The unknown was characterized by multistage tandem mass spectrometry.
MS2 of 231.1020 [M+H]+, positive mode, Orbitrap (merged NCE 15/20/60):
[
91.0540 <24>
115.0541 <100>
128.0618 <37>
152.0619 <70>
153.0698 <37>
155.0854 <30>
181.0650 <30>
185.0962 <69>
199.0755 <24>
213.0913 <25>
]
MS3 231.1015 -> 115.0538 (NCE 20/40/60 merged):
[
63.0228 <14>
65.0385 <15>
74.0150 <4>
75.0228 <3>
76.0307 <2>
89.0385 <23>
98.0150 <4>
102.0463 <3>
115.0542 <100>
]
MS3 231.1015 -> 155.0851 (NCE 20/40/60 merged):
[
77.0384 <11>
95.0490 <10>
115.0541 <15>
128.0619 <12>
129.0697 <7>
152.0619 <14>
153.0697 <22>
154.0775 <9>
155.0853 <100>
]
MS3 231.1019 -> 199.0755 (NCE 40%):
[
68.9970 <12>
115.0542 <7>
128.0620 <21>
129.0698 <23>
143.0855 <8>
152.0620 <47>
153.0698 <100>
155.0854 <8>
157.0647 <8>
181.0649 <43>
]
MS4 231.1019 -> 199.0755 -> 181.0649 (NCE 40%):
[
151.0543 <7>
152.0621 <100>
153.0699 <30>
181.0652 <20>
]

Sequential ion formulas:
C14H15O3+ -(C5H8O3)-> C9H7+
C14H15O3+ -(C2H4O3)-> C12H11+
C14H15O3+ -(CH4O)-> C13H11O2+ -(H2O)-> C13H9O+
FORMULA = C14H14O3
CLASS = Phenylpropanoids and polyketides > Kavalactones
NP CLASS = Shikimates and Phenylpropanoids > Styrylpyrones
SMILES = C1(OC)=CC(=O)OC(C=Cc2ccccc2)C1
NAME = Kawain
MAIN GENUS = Piper
